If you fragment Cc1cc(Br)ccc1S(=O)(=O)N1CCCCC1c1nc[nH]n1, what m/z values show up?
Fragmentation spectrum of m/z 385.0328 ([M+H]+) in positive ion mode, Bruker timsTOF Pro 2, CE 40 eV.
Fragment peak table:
83.048 (13), 96.057 (14, C4H6N3+), 108.056 (16, C5H6N3+), 124.088 (19, C6H10N3+), 134.073 (14, C7H8N3+), 136.088 (97, C7H10N3+), 151.099 (19, C7H11N4+), 168.966 (100, C7H6Br+), 232.927 (37, C7H6BrO2S+), 317.998 (13)
